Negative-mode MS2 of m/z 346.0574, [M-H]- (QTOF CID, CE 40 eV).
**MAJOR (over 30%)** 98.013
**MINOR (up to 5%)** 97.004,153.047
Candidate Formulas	C14H13ClF3N3O2 (-0.5 ppm), C11H20Cl2FN3O2S (+2.7 ppm), C16H14ClN3O4 (-7.5 ppm), C12H14F5NO3S (+9.3 ppm); 98 CHNOPSFCl formulas within 10 ppm
Formula	C14H13ClF3N3O2
Groups	amide, benzene ring, trifluoromethyl, aryl chloride
Smiles	CC(C)(C(=O)NCc1nc(C(F)(F)F)no1)c1cccc(Cl)c1
